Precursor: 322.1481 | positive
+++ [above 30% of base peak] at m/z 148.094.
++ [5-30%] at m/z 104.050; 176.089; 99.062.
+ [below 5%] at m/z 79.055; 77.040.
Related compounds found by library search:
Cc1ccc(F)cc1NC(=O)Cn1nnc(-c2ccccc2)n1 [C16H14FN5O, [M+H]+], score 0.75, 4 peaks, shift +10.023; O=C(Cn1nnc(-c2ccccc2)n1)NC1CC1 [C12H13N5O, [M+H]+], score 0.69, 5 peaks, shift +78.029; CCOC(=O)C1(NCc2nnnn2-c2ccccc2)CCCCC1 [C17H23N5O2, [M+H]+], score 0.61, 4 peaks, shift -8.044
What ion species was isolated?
[M+H]+
Enter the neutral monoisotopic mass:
321.1401
What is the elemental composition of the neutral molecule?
C15H17F2N5O
Elemental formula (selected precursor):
C15H18F2N5O+
What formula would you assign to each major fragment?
176.089 C8H12F2NO+; 148.094 C7H12F2N+; 99.062 C6H8F+
Resolved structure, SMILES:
CC1(CC(F)F)CN(C(=O)Cn2nnnc2-c2ccccc2)C1
MS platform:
Bruker timsTOF Pro 2
Energy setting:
40 eV
Collision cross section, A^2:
173.2
